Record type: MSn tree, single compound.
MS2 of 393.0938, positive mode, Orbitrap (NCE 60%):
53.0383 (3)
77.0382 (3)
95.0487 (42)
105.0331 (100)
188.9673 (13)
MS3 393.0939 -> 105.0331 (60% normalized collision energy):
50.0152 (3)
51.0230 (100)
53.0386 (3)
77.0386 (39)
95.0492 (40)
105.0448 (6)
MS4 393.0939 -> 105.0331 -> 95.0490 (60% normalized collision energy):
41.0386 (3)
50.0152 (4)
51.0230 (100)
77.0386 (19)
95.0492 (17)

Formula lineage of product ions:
C18H21N2O4S2+ -(C11H16N2O3S2)-> C7H5O+
- The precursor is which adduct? [M+H]+
- Formula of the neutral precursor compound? C18H20N2O4S2
- Resolved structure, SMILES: CS(=O)(=O)c1csc(C(=O)N2CCC(NC(=O)c3ccccc3)CC2)c1
